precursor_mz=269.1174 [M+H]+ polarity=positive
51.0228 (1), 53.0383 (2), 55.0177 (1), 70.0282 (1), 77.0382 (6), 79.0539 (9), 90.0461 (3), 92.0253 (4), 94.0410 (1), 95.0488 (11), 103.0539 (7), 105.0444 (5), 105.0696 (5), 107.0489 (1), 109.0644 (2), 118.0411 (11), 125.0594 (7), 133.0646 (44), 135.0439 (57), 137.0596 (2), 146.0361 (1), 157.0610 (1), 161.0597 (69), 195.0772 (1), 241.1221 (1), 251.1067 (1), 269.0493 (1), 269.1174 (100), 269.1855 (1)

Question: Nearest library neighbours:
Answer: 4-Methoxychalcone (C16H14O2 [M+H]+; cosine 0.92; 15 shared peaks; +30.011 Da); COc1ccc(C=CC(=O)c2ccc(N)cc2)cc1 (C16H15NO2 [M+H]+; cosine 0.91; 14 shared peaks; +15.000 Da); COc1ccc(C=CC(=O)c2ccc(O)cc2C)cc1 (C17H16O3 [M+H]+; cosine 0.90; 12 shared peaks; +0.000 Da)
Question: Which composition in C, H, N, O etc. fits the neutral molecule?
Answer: C17H16O3
Question: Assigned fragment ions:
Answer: 161.0597 C10H9O2+; 135.0439 C8H7O2+; 133.0646 C9H9O+; 118.0411 C8H6O+; 95.0488 C6H7O+
Question: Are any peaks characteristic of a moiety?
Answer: 135.0439 = methylenedioxybenzyl or methoxybenzoyl; 77.0382 = phenyl
Question: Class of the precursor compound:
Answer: Chalcones and dihydrochalcones
Question: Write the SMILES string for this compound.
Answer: COc1ccc(C=CC(=O)c2ccc(OC)cc2)cc1
Question: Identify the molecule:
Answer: 4,4'-Dimethoxychalcone
Question: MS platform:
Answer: Orbitrap ID-X
Question: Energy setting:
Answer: NCE 20/30/60 merged
